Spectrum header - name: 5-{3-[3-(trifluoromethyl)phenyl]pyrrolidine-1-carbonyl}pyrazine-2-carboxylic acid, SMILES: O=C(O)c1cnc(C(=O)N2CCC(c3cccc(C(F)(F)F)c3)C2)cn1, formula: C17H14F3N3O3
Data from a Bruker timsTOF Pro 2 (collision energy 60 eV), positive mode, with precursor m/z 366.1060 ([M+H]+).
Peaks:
67.0299	33
79.0300	34
95.0248	67
109.0440	30	C7H6F+
123.0194	96	C5H3N2O2+
130.0781	27
159.0420	100	C8H6F3+
164.0438	58
CCS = 185.6
